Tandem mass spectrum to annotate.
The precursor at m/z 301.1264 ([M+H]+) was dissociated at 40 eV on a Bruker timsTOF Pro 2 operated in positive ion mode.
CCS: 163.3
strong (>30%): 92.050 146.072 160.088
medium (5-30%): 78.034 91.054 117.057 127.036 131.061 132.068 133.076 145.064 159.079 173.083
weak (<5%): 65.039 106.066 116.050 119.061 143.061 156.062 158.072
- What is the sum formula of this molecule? C16H14F2N4
- Molecular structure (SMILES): Fc1ccc(F)c(CNCc2ccc(-n3cccn3)nc2)c1
